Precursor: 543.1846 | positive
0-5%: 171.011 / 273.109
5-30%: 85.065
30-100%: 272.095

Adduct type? [2M+H]+. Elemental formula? C12H17NO4S. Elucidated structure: COc1ccccc1S(=O)(=O)NC1CCCOC1. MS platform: Bruker timsTOF Pro 2. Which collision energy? 20 eV. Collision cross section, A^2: 210.4.
